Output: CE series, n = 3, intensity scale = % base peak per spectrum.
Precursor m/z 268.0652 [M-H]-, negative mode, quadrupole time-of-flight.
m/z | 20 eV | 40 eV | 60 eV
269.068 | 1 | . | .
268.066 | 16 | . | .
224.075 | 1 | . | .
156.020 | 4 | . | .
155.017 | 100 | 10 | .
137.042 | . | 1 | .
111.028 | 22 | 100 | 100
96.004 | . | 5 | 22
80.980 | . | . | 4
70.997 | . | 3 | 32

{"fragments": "111.028 C6H7S-, 96.004 C5H4S-", "formula": "C12H15NO4S", "smiles": "Cc1scc(C(=O)N2CCOCC2C(=O)O)c1C", "name": "4-(4,5-dimethylthiophene-3-carbonyl)morpholine-3-carboxylic acid"}
